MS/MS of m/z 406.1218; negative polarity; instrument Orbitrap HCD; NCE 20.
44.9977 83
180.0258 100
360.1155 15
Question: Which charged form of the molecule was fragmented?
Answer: [M+HCOO]-
Question: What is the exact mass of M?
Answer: 361.1238
Question: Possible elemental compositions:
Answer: C18H17F2N3O3 (-0.6 ppm), C20H21ClFNO2 (-2.5 ppm), C15H24ClN3O3S (+2.5 ppm), C21H16FN3O2 (+2.6 ppm), C11H14F3N9O2 (+3.7 ppm); 46 CHNOPSFCl formulas within 5 ppm
Question: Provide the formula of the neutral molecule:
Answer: C18H17F2N3O3
Question: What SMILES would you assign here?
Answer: Cc1noc(C)c1CCC(=O)NCc1cc(-c2ccc(F)cc2F)on1
